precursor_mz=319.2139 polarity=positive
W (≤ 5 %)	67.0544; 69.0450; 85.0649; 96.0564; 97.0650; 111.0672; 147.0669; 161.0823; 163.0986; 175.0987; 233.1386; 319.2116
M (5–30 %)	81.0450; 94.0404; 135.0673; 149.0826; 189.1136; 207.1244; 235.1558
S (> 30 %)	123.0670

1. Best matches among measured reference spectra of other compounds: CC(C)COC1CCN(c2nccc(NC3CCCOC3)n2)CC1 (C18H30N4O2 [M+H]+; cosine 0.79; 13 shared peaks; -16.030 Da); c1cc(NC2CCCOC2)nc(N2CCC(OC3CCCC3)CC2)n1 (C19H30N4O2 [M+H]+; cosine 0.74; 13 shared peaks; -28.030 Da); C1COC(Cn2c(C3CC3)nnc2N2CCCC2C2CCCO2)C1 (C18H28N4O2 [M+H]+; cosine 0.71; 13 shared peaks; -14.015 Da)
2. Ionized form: [M+H]+
3. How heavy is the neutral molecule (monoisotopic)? 318.2056
4. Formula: C17H26N4O2
5. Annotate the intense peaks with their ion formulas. 235.1558 C12H19N4O+; 149.0826 C7H9N4+; 123.0670 C5H7N4+
6. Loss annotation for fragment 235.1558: C5H8O
7. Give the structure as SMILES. n1ccc(NC2CCCOC2)nc1N1CCC2OCCCC2C1
8. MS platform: Bruker timsTOF Pro 2
9. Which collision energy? 60 eV
10. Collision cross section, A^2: 182.8
